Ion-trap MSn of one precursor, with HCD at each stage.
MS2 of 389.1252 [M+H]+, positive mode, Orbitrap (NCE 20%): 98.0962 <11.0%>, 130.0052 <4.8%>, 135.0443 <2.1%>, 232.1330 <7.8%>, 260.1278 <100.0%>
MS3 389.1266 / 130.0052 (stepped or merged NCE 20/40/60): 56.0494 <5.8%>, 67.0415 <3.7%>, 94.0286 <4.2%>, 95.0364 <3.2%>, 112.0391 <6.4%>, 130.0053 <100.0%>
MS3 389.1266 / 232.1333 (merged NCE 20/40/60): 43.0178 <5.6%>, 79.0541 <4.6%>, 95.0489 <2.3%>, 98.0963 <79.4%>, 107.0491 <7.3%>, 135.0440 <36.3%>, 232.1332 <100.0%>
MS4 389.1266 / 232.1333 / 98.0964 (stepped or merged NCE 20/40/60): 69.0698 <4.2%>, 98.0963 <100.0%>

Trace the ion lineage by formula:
C20H22ClN2O4+, minus C15H17NO3 gives C5H5ClNO+
C20H22ClN2O4+, minus C6H4ClNO2 gives C14H18NO2+, minus C8H6O2 gives C6H12N+
{"formula": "C20H21ClN2O4", "smiles": "O=C(C1COc2ccccc2O1)N1CCC(COc2ccncc2Cl)CC1"}
